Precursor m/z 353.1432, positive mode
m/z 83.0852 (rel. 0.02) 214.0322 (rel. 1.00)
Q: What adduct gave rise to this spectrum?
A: [M+H]+
Q: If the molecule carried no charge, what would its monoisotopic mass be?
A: 352.1358
Q: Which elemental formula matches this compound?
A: C19H20N4OS
Q: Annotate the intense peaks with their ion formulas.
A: 214.0322 C12H8NOS+
Q: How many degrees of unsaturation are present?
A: 12
Q: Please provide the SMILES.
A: Cc1[nH]ncc1CCCNCc1ccc(-c2nc3ccccc3s2)o1
Q: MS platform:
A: Orbitrap ID-X
Q: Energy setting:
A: NCE 30
